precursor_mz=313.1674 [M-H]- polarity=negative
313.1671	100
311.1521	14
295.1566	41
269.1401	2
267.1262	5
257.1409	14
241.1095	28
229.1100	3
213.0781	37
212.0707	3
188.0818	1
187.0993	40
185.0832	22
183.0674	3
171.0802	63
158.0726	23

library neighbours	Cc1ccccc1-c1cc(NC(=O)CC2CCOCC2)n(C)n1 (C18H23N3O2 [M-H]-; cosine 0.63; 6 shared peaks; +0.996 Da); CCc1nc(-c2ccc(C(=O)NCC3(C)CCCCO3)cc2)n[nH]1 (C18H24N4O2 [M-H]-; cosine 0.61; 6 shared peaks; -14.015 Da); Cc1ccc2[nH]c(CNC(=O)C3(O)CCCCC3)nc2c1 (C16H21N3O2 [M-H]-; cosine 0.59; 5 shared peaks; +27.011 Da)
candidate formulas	C10H22N10S (-0.9 ppm), C17H22N4O2 (+1.3 ppm), C15H27N2O3P (-4.0 ppm), C12H22F4N4O (+5.4 ppm); 29 CHNOPSFCl formulas within 10 ppm
formula	C17H22N4O2
fragments	295.1566 C17H19N4O-, 257.1409 C14H17N4O-, 241.1095 C13H13N4O-, 213.0781 C11H9N4O-, 187.0993 C10H11N4-, 185.0832 C10H9N4-, 171.0802 C12H11O-, 158.0726 C9H8N3-
rdbe	9
smiles	Cc1nc(-c2cccc(CNC(=O)C3CCC(O)CC3)c2)n[nH]1
instrument	Bruker timsTOF Pro 2
collision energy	40 eV
ccs	189.0
